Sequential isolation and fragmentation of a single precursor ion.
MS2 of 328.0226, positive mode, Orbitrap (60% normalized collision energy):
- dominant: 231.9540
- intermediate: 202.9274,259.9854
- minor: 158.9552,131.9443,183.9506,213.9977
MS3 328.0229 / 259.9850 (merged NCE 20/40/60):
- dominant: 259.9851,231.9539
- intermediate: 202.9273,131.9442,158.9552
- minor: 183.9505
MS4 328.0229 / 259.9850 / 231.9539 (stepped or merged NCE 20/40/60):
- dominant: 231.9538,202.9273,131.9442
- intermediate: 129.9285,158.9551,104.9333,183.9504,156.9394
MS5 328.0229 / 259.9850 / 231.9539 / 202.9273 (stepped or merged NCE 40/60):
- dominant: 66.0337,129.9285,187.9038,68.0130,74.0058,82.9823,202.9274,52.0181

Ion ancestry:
C11H15BrN5S+, minus C3H4N2 gives C8H11BrN3S+, minus C2H4 gives C6H7BrN3S+, minus CH3N gives C5H4BrN2S+
Adduct: [M+H]+
State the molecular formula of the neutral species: C11H14BrN5S
What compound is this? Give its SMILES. C(CCn1ccnc1)Nc1nc(SC)ncc1Br
Record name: 5-bromo-N-[3-(1H-imidazol-1-yl)propyl]-2-(methylsulfanyl)pyrimidin-4-amine
